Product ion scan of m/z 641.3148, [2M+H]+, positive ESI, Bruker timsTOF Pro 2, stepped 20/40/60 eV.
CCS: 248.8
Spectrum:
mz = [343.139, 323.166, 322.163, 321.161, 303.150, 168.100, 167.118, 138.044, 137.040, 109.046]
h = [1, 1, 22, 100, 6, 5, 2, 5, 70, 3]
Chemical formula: C17H21FN2O3. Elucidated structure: C1(=O)CCC(NC(=O)c2cccc(F)c2C)C(C2CCCO2)N1. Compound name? 3-fluoro-2-methyl-N-[6-oxo-2-(oxolan-2-yl)piperidin-3-yl]benzamide.
